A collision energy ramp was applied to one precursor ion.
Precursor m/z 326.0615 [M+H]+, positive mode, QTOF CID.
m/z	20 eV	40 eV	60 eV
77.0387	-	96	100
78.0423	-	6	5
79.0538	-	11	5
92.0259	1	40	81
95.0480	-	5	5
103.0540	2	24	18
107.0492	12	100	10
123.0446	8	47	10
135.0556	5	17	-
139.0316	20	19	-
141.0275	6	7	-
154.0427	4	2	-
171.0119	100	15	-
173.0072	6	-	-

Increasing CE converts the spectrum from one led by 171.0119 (C7H7O3S+) to one led by 77.0387 (C6H5+).
formula	C15H16ClNO3S
smiles	Clc1cccc(CCNS(=O)(=O)c2ccc(OC)cc2)c1
